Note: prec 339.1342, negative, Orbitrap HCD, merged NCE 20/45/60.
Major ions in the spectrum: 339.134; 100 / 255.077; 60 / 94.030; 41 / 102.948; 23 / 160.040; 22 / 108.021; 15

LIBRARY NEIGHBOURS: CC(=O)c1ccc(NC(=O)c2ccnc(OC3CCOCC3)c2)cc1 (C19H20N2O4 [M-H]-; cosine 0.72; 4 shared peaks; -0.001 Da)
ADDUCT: [M-H]-
CANDIDATE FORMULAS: C7H20F4N8OS (-0.6 ppm), C11H21F5N2O4 (-2.0 ppm), C19H20N2O4 (-2.4 ppm), C12H26ClN4O3P (-4.8 ppm); 31 CHNOPSFCl formulas within 5 ppm
FORMULA: C19H20N2O4
SMILES: COc1ccc(OCC(=O)Nc2ccc(N3CCCC3=O)cc2)cc1
